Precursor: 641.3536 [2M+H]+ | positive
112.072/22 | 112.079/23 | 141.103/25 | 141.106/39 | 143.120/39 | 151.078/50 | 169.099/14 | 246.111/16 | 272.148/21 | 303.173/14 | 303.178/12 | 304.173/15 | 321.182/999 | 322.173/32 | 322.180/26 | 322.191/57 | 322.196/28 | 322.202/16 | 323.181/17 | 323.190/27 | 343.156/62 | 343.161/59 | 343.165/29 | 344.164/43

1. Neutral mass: 320.1736
2. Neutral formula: C17H24N2O4
3. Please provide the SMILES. COc1cc(C)ccc1OCC(=O)N1CC2OCCN(C)C2C1
4. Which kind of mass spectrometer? Bruker timsTOF Pro 2
5. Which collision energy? 40 eV
6. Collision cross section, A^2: 257.2
